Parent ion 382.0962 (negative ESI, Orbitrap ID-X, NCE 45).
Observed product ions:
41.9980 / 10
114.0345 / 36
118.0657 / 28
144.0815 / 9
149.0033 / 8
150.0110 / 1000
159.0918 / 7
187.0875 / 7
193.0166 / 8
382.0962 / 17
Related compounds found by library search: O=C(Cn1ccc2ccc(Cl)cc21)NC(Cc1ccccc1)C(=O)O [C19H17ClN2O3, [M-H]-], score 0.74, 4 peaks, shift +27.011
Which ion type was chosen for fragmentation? [M-H]-
From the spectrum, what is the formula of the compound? C20H18ClN3O3
Annotation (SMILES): CC(NC(=O)c1cc2cc(Cl)ccc2[nH]1)c1cccc(N2CCOC2=O)c1
